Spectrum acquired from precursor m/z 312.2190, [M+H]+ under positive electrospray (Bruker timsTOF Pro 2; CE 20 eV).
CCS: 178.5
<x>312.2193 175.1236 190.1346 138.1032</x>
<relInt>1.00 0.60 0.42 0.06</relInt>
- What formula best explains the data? C18H25N5
- Fragment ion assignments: 190.1346 C11H16N3+; 175.1236 C11H15N2+; 138.1032 C7H12N3+
- Number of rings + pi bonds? 9
- What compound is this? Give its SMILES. CC(C)c1nccc(N2CCCC2c2nc3c([nH]2)CCCC3)n1
